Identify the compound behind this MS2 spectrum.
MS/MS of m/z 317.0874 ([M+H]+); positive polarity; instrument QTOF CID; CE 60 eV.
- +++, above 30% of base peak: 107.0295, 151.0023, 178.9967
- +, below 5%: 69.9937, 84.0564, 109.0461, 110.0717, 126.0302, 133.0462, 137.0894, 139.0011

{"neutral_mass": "316.0794", "formula": "C15H13FN4OS", "smiles": "Cc1nnc2n1CCN(C(=O)c1cc3cc(F)ccc3s1)C2"}
